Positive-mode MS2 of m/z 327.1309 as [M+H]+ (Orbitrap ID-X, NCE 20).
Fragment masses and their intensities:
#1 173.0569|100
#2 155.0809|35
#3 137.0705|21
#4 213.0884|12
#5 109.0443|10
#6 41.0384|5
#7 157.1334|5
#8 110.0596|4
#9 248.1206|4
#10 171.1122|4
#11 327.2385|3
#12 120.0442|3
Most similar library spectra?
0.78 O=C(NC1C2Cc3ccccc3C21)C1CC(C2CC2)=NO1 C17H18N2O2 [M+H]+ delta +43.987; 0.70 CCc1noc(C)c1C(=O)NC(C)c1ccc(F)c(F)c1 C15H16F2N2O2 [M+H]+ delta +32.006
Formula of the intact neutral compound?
C16H17F3N2O2
Write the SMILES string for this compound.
O=C(NC(CC(F)(F)F)c1ccccc1)C1CC(C2CC2)=NO1
